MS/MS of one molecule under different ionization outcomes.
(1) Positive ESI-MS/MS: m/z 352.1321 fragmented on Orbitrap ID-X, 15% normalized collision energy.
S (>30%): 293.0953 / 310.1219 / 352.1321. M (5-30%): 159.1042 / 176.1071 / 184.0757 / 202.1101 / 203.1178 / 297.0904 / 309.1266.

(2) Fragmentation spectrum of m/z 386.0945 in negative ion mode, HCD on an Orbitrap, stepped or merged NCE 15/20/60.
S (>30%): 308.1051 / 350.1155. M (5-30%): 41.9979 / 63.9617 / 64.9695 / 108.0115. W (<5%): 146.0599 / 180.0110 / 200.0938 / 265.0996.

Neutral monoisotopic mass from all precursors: 351.1248 from 352.1321 as [M+H]+, 351.1251 from 386.0945 as [M+Cl]-.
What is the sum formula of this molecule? C16H21N3O4S
Assigned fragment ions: from the [M+H]+ precursor, 310.1219 C14H20N3O3S+; 293.0953 C14H17N2O3S+; 203.1178 C12H15N2O+; 202.1101 C12H14N2O+; 159.1042 C11H13N+
Compound: N-{3-ETHYL-4-[3-(ETHYLSULFAMOYL)-4-METHYLPHENYL]-1,2-OXAZOL-5-YL}ACETAMIDE
Resolved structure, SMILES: CCNS(=O)(=O)c1cc(-c2c(CC)noc2NC(C)=O)ccc1C
